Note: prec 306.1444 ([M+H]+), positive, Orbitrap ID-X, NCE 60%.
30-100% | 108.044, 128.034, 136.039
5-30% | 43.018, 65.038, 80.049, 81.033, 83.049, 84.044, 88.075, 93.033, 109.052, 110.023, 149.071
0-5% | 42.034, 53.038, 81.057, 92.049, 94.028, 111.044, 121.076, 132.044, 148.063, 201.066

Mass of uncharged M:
305.1376
Best-matching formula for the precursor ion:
C15H20N3O4+
Identify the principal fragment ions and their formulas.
136.039 C7H6NO2+; 109.052 C6H7NO+; 108.044 C6H6NO+
Peak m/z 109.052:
C6H7NO+
Which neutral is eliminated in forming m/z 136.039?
C8H14N2O2
What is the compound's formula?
C15H19N3O4
What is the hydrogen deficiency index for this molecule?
8
Annotated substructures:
amide; tertiary amine; morpholine; furan
Resolved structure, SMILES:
Cc1cc(C(=O)NCC(c2ccco2)N2CCOCC2)no1
